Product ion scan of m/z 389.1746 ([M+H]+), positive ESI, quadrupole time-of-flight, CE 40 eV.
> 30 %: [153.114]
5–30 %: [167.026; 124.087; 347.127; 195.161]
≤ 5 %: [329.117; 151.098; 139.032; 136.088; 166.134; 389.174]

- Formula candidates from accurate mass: C20H25ClN4O2 (+1.9 ppm), C10H26ClFN10OS (-2.9 ppm), C13H30ClN4O5P (+8.0 ppm), C14H24N6O7 (-8.6 ppm); 108 CHNOPSFCl formulas within 10 ppm
- Best-fit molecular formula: C20H25ClN4O2
- Structural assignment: CC(C)n1cnnc1C1CCCN(C(=O)Cc2cc(Cl)cc3c2OCC3)C1
